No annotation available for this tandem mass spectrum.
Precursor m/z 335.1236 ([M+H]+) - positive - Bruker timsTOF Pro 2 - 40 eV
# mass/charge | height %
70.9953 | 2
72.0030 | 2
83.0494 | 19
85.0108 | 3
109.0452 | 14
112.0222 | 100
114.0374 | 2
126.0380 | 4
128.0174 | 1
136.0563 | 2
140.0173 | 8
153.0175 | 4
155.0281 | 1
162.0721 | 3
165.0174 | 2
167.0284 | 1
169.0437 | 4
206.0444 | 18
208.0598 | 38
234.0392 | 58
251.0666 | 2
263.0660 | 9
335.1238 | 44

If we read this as [M+H]+, the neutral should be 335.1236 - 1.0073 = 334.1163 Da.
formula_candidates=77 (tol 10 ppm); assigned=C17H19FN2O2S; error=+3.6 ppm; rdbe=9
Given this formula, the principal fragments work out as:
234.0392 C12H9FNOS+, loss of C5H11NO
208.0598 C11H11FNS+, loss of C6H9NO2
206.0444 C11H9FNS+, loss of C6H11NO2
109.0452 C7H6F+, loss of C10H14N2O2S; fluorobenzyl
83.0494 C5H7O+, loss of C12H13FN2OS
Structural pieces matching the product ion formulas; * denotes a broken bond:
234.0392 *C(=O)c1sc(Cc2ccc(F)cc2)nc1C
208.0598 *c1sc(Cc2ccc(F)cc2)nc1C
206.0444 *c1sc(Cc2ccc(F)cc2)nc1C
109.0452 *Cc1ccc(F)cc1
Best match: 2-[(4-fluorophenyl)methyl]-4-methyl-N-[(oxolan-3-yl)methyl]-1,3-thiazole-5-carboxamide (C17H19FN2O2S), SMILES C(c1ccc(F)cc1)c1nc(C)c(C(=O)NCC2CCOC2)s1
